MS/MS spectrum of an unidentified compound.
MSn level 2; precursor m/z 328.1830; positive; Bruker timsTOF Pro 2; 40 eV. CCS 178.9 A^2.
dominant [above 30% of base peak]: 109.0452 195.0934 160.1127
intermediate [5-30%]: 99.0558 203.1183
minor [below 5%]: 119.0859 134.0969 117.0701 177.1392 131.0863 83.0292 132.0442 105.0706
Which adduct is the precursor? [M+H]+
Candidate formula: C19H22FN3O
Report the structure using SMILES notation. C(=O)(NCCN1CCc2ccccc2C1)NCc1ccccc1F
